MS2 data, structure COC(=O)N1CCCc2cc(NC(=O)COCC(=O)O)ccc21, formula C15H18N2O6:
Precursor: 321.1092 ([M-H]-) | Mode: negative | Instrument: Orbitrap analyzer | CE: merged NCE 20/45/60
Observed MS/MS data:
LARGE (30-100%): 173.071 205.097 218.105 277.118 321.109
MEDIUM (5-30%): 71.013 72.992 146.084 217.097 261.087 263.103
